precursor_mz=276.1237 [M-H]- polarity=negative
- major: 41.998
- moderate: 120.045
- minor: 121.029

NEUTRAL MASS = 277.1314
CANDIDATE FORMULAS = C13H21F2NOS (-0.8 ppm), C10H20ClN5O2 (+1.5 ppm), C15H19NO4 (-1.6 ppm), C8H19N7O2S (-4.0 ppm); 9 CHNOPSFCl formulas within 5 ppm
FORMULA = C15H19NO4
PRECURSOR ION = C15H18NO4-
DIAGNOSTIC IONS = 41.998 = cyanate
SMILES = C(CO)CC1CCCN1C(=O)c1ccc(C(=O)O)cc1
INSTRUMENT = Orbitrap ID-X
COLLISION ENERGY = 60% (normalized)
